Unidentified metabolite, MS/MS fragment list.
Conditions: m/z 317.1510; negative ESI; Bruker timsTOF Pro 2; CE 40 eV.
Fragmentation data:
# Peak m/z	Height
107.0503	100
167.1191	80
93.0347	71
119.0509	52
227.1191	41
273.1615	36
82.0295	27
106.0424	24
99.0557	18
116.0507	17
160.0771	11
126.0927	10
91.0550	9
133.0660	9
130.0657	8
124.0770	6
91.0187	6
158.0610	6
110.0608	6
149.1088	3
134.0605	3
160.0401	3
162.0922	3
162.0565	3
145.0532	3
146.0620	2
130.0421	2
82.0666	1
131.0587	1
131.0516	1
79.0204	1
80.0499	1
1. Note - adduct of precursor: [M-H]-
2. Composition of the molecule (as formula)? C17H22N2O4
3. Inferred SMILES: c12cccc(C(=O)O)c1OCCN(CC(=O)N1CCCCC1)C2
